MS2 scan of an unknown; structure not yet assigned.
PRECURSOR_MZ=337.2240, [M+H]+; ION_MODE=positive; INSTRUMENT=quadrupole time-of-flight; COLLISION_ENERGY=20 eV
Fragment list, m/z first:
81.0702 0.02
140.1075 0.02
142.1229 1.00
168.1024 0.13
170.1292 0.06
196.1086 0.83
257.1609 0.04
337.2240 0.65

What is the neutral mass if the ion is [M+H]+? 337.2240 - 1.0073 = 336.2167 Da.
19 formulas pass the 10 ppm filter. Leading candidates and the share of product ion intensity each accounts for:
C10H28N10OS -0.3 ppm, 100%
C17H28N4O3 +1.7 ppm, 100%
C13H24N10O +9.7 ppm, 100%
On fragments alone C17H28N4O3 and C13H24N10O are a draw. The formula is C17H28N4O3 (+1.7 ppm, RDBE 6).
Peak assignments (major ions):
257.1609 C11H21N4O3+, loss of C6H8
196.1086 C9H14N3O2+, loss of C8H15NO
170.1292 C8H16N3O+, loss of C9H13NO2
168.1024 C9H14NO2+, loss of C8H15N3O
142.1229 C8H16NO+, loss of C9H13N3O2
Assign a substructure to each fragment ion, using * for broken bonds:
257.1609 *OCCN(*)C(=O)NCCCc1nc(C(C)C)no1
196.1086 *C(=O)NCCCc1nc(C(C)C)no1
170.1292 *NCCCc1nc(C(C)C)no1
168.1024 *C(=O)N1CCOC2(CCCC2)C1
Result: N-{3-[3-(propan-2-yl)-1,2,4-oxadiazol-5-yl]propyl}-6-oxa-9-azaspiro[4.5]decane-9-carboxamide | C17H28N4O3 | n1c(C(C)C)noc1CCCNC(=O)N1CCOC2(CCCC2)C1
